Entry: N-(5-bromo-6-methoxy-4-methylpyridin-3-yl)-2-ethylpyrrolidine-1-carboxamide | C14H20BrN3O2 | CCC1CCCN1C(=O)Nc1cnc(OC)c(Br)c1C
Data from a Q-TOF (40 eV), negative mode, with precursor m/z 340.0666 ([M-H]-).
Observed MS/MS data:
- 78.920 (Intensität 458) Br-
- 199.960 (Intensität 114) C6H5BrN2O-
- 225.939 (Intensität 78) C7H3BrN2O2-
- 226.946 (Intensität 999) C7H4BrN2O2-
- 281.030 (Intensität 121) C12H14BrN2O-
- 324.039 (Intensität 67) C13H15BrN3O2-
- 325.043 (Intensität 116) C13H16BrN3O2-
Collision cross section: 174.8
